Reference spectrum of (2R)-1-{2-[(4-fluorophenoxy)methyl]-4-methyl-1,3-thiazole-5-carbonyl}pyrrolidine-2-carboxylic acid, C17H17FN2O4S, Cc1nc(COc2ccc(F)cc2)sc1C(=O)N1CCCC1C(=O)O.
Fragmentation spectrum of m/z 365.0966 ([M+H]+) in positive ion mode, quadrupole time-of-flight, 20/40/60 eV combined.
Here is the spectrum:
112.0223 <0.432> | 113.0297 <0.158> C5H7NS+ | 139.0094 <0.184> | 140.0170 <0.338> C6H6NOS+ | 210.0831 <0.369> | 253.0650 <1.000> | 254.0725 <0.882> C11H14N2O3S+ | 365.0979 <0.630> C17H18FN2O4S+
